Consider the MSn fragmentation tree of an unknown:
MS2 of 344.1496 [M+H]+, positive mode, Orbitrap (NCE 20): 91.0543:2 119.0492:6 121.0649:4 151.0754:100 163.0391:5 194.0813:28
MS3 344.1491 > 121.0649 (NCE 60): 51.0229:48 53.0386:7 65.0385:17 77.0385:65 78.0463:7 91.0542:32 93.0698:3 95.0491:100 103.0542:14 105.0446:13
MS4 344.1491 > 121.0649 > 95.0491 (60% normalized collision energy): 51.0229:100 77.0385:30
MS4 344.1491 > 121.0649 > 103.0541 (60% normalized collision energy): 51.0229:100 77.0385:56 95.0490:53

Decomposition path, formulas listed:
C19H22NO5+ -(C11H13NO4)-> C8H9O+ -(C2H2)-> C6H7O+
C19H22NO5+ -(C11H13NO4)-> C8H9O+ -(H2O)-> C8H7+
Formula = C19H21NO5
Smiles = c1cc(OC)ccc1C(CO)N(C)C(=O)c1cc(C(=O)O)ccc1C
